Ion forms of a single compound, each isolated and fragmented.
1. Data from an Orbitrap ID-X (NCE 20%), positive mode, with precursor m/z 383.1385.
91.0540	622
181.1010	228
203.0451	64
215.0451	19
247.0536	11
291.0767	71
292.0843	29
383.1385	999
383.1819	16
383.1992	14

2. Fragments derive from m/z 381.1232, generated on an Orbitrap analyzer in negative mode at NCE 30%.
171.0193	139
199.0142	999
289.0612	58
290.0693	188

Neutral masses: 382.1312 from 383.1385 as [M+H]+, 382.1305 from 381.1232 as [M-H]-.
- Which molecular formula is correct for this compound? C24H18N2O3
- Key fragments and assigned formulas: from the [M-H]- precursor, 290.0693 C17H10N2O3-, 289.0612 C17H9N2O3-, 199.0142 C10H3N2O3-, 171.0193 C9H3N2O2-
- Structure, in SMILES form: N#Cc1c[nH]c2cc(OCc3ccccc3)c(OCc3ccccc3)cc2c1=O
